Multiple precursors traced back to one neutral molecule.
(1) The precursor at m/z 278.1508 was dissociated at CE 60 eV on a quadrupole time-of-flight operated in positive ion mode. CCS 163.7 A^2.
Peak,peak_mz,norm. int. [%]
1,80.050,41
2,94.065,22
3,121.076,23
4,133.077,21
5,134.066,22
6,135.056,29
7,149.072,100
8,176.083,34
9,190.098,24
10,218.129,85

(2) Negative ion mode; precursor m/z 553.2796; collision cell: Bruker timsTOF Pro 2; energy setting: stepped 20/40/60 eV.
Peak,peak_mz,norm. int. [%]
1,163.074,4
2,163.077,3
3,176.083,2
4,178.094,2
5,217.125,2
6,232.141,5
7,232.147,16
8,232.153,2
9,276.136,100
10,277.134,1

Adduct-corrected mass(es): 277.1435 from 278.1508 as [M+H]+; 277.1434 from 553.2796 as [2M-H]-.
Which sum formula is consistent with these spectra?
C14H19N3O3
Determine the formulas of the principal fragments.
from the [M+H]+ precursor, 218.129 C12H16N3O+; 176.083 C9H10N3O+; 149.072 C8H9N2O+; 135.056 C7H7N2O+; 80.050 C5H6N+
Which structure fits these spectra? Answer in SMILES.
COc1c(C)nc(C2CC2)nc1N1CCC(C(=O)O)C1
